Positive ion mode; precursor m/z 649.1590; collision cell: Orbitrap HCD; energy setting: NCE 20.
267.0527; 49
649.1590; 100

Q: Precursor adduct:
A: [M+H]+
Q: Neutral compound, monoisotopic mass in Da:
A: 648.1511
Q: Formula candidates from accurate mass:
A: C29H34Cl2N6O3S2 (+1.0 ppm), C25H33ClN4O12S (+2.0 ppm), C24H26Cl2F4N10O3 (+2.3 ppm), C22H28Cl2F6N10S (+2.6 ppm); 623 CHNOPSFCl formulas within 5 ppm
Q: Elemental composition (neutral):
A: C29H34Cl2N6O3S2
Q: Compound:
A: Avatrombopag
Q: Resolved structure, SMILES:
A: O=C(Nc1nc(-c2cc(Cl)cs2)c(N2CCN(C3CCCCC3)CC2)s1)c1cnc(N2CCC(C(=O)O)CC2)c(Cl)c1
